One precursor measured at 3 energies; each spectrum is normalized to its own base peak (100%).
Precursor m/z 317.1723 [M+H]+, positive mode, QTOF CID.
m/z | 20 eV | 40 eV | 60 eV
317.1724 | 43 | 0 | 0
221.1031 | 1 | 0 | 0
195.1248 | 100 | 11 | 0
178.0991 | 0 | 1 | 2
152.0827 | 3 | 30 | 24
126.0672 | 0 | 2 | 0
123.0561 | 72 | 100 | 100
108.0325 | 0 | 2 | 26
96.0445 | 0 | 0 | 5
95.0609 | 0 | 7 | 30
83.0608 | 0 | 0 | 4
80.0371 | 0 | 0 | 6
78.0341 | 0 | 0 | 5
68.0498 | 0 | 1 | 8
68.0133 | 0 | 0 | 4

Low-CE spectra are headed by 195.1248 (C9H15N4O+); high-CE spectra are headed by 123.0561 (C6H7N2O+).
{"fragments": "195.1248 C9H15N4O+; 152.0827 C7H10N3O+; 123.0561 C6H7N2O+; 95.0609 C5H7N2+", "formula": "C15H20N6O2", "smiles": "n1cc(C(=O)N2CCN(c3nccc(OC)n3)CC2)c(CC)[nH]1"}
